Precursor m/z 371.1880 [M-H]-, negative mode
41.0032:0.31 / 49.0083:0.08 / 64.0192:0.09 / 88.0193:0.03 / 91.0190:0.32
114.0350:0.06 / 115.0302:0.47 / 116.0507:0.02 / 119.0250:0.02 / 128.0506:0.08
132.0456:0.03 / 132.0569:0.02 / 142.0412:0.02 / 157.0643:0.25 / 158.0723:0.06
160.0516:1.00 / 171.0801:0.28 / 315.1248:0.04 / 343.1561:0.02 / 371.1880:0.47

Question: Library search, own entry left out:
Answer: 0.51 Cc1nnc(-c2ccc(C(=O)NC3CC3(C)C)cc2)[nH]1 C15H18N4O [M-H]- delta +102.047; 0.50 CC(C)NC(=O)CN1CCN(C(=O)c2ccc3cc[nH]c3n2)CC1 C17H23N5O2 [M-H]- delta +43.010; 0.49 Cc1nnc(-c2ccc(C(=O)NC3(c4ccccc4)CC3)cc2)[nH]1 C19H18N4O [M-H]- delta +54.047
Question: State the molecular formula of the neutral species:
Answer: C23H24N4O
Question: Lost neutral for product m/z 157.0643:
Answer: C14H16NO
Question: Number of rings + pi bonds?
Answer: 14
Question: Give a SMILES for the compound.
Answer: Cc1nc(-c2ccc(C(=O)N3C4CCC3CC(c3ccccc3)C4)cc2)n[nH]1
Question: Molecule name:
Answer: (1R,3R,5S)-8-[4-(5-methyl-4H-1,2,4-triazol-3-yl)benzoyl]-3-phenyl-8-azabicyclo[3.2.1]octane
Question: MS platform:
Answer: Orbitrap ID-X, MSn scans merged into one pseudo-MS2
Question: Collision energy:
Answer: merged NCE 20/40/60/75
